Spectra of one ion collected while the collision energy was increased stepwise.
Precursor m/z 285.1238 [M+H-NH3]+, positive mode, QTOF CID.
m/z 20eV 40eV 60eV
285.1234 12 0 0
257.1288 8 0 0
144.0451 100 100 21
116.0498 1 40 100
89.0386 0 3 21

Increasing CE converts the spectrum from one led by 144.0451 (C9H6NO+) to one led by 116.0498 (C8H6N+).
Question: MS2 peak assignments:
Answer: 144.0451 C9H6NO+; 116.0498 C8H6N+; 89.0386 C7H5+
Question: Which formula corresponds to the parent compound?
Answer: C16H19N3O3
Question: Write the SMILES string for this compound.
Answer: NC(=O)C1(CNC(=O)c2ccc3cc[nH]c3c2)CCOCC1
